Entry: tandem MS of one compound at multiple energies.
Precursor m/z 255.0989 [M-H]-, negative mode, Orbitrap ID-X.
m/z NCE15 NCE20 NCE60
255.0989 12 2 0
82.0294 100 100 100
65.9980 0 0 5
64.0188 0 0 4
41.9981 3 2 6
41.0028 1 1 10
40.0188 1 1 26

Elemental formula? C11H16N2O5
Annotation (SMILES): COCC(C)(CC(=O)O)NC(=O)c1cc(C)on1
